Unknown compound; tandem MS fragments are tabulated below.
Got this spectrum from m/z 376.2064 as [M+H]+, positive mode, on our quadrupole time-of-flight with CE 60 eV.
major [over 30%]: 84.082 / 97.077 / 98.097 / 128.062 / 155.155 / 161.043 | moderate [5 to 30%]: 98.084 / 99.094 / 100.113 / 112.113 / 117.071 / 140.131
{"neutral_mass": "375.1980", "precursor_ion": "C20H30N3O2S+", "fragments": "161.043 C10H9S+; 155.155 C9H19N2+; 98.097 C6H12N+; 97.077 C5H9N2+; 84.082 C5H10N+", "formula": "C20H29N3O2S", "rdbe": "8", "groups": "alcohol; tertiary amine; urea; benzene ring; piperazine; thiophene", "smiles": "CC1CN(C(=O)NCCc2csc3ccccc23)CCN1CC(C)(C)O"}
